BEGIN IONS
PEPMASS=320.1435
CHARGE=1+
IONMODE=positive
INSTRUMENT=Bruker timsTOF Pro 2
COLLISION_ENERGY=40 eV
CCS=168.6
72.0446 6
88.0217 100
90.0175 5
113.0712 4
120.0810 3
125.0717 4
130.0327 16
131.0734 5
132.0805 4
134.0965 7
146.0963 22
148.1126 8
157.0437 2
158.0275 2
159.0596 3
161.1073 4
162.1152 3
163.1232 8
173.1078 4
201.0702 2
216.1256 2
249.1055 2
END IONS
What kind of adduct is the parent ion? [M+H]+. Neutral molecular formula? C16H21N3O2S. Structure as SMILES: c12ccccc1CN(C(=O)C1CSCN1C(C)=O)CCN2C. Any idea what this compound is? 1-[4-(1-methyl-2,3,4,5-tetrahydro-1H-1,4-benzodiazepine-4-carbonyl)-1,3-thiazolidin-3-yl]ethan-1-one.
